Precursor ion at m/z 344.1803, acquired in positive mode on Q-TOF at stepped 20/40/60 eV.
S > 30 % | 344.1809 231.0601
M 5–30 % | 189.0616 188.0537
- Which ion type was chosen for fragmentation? [M+H]+
- Top-ranked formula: C19H25N3OS
- Identify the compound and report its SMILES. Cc1nc(-c2ccccc2)sc1CNC(=O)N(C)C1CCCCC1
- Compound: 1-cyclohexyl-1-methyl-3-[(4-methyl-2-phenyl-1,3-thiazol-5-yl)methyl]urea
